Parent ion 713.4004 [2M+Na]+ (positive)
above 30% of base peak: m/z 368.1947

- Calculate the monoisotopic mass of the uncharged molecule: 345.2052
- Formula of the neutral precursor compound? C19H27N3O3
- Proposed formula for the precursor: C38H54N6NaO6+
- For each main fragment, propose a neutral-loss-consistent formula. 368.1947 C19H27N3NaO3+
- Which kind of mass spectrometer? Bruker timsTOF Pro 2
- Collision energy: 20/40/60 eV combined
- Collision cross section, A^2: 272.7
